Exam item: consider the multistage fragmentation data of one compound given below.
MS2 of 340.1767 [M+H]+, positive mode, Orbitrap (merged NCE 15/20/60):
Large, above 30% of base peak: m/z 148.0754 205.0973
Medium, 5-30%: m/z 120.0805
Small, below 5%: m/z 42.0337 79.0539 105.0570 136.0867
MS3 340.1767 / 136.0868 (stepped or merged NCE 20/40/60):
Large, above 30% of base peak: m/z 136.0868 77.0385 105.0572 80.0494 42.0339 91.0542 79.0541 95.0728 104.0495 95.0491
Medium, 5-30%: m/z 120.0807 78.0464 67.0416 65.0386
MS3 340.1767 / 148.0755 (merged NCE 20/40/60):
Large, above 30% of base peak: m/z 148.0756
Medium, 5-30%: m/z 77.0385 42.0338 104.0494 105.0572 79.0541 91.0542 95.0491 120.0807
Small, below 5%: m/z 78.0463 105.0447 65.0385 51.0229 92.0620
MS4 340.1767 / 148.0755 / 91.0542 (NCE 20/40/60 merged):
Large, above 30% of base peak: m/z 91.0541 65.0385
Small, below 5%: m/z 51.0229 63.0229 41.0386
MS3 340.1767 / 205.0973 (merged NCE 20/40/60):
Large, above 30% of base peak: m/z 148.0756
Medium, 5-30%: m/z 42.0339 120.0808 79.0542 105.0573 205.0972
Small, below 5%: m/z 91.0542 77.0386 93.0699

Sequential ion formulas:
C18H22N5O2+, minus C11H12N2O2 gives C7H10N3+
C18H22N5O2+, minus C9H12N4O gives C9H10NO+, minus C2H3NO gives C7H7+
FORMULA	C18H21N5O2
NAME	4-(dimethylamino)-N-((3-(1-ethyl-1H-pyrrol-2-yl)-1,2,4-oxadiazol-5-yl)methyl)benzamide
SMILES	CCn1cccc1-c1noc(CNC(=O)c2ccc(N(C)C)cc2)n1
